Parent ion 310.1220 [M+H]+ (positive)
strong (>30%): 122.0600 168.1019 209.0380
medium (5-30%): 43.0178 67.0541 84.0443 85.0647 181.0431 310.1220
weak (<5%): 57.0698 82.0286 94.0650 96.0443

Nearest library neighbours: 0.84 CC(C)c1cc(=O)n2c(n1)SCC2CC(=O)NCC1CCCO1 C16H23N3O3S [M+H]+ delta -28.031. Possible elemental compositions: C14H19N3O3S (0.0 ppm), C14H17ClFN5 (-3.0 ppm), C8H20N7O2PS (+3.4 ppm), C9H19F4N3O2S (+4.2 ppm); 17 CHNOPSFCl formulas within 5 ppm. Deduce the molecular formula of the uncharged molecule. C14H19N3O3S. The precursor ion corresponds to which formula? C14H20N3O3S+. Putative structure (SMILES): Cc1cnc2n(c1=O)C(CC(=O)NCC1CCCO1)CS2. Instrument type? Orbitrap ID-X. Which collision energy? merged NCE 20/30/60.
